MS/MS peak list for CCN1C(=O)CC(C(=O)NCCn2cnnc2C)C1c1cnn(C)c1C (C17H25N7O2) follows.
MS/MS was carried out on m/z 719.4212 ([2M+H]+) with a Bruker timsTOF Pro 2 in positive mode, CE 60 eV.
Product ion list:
m/e,height,Ion
153.077,6,C6H9N4O+
181.098,46,C9H13N2O2+
182.106,3,
204.113,10,C11H14N3O+
232.109,100,C12H14N3O2+
277.167,45,C14H21N4O2+
360.214,4,C17H26N7O2+
Ion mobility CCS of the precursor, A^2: 267.7
